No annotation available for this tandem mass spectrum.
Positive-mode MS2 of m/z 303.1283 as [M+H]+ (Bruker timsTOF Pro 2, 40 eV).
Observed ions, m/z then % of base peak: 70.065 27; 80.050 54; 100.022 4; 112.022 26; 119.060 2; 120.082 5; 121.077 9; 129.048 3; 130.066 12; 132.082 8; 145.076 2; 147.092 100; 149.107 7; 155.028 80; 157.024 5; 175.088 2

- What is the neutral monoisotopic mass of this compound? 302.1201
- Deduce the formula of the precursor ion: C15H19N4OS+
- MS2 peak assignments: 155.028 C6H7N2OS+, 147.092 C9H11N2+, 80.050 C5H6N+
- Formula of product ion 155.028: C6H7N2OS+
- Key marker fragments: 70.065 = pyrrolinium (proline/pyrrolidine immonium)
- Give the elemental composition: C15H18N4OS
- Unsaturation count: 9
- Molecular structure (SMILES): Cc1ncc(CNC(=O)N2CCCC2c2ccncc2)s1
